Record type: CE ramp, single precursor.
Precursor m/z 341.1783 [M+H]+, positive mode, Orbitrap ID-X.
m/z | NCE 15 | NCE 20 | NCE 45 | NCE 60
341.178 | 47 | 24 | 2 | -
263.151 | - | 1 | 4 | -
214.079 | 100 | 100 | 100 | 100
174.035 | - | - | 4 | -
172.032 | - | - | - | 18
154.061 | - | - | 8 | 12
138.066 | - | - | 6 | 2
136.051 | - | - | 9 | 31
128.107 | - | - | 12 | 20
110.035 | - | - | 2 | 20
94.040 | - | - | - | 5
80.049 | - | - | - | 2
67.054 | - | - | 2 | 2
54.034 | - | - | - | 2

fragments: 214.079 C9H10F2N3O+, 172.032 C6H4F2N3O+, 154.061 C6H8N3O2+, 136.051 C6H6N3O+, 128.107 C7H14NO+, 110.035 C4H4N3O+
formula: C16H22F2N4O2
smiles: C(=O)(c1cnn2c1NC(C)CC2C(F)F)N1CCOC2CCCC21
